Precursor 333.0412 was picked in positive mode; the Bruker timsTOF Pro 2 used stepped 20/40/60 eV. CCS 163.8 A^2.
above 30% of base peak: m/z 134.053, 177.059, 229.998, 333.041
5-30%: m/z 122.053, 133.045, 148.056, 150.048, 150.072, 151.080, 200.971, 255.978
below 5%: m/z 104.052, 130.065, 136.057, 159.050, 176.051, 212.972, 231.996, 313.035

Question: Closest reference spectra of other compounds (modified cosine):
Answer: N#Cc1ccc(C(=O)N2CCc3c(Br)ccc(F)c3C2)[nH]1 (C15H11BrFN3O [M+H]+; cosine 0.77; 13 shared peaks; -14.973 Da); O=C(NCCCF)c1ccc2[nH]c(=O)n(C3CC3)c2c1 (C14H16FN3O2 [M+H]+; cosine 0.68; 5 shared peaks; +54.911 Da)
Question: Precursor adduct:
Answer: [M+H]+
Question: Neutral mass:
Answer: 332.0336
Question: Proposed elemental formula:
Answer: C13H15BrF2N2O
Question: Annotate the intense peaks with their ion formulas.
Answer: 255.978 C10H8BrFNO+, 200.971 C8H7BrF+, 177.059 C10H8FNO+, 134.053 C9H7F+, 133.045 C9H6F+
Question: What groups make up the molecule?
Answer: urea; benzene ring; aryl fluoride; aryl bromide
Question: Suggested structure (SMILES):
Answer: O=C(NCCCF)N1CCc2c(Br)ccc(F)c2C1
Question: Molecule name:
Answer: 5-bromo-8-fluoro-N-(3-fluoropropyl)-1,2,3,4-tetrahydroisoquinoline-2-carboxamide
